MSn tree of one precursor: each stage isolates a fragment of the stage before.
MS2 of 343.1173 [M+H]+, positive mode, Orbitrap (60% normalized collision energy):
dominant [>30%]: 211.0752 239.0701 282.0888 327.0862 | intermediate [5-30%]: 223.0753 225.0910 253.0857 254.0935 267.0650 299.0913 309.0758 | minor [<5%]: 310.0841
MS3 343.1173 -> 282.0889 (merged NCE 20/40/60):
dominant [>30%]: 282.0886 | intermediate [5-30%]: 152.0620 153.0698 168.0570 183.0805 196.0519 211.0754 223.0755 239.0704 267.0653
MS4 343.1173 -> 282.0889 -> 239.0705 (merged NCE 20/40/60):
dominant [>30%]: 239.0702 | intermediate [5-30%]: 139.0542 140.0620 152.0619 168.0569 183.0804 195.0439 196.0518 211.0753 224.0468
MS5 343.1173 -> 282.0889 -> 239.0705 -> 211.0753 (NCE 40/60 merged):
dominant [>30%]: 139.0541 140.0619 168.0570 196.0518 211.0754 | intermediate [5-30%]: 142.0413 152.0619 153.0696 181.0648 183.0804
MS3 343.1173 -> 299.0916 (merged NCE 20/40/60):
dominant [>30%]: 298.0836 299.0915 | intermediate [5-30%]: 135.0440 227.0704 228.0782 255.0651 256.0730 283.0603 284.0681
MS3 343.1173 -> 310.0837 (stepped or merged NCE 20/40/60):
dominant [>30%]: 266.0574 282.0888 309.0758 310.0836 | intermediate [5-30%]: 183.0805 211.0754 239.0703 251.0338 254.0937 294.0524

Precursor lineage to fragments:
C19H19O6+ -(C2H5O2)-> C17H14O4+ -(C2H3O)-> C15H11O3+ -(CO)-> C14H11O2+
C19H19O6+ -(C2H4O)-> C17H15O5+
C19H19O6+ -(CH5O)-> C18H14O5+
1. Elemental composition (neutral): C19H18O6
2. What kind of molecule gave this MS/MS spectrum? Flavonoids
3. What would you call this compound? Tetramethylkaempferol
4. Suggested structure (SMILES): O(C)c1cc(OC)cc2oc(-c3ccc(OC)cc3)c(OC)c(=O)c12
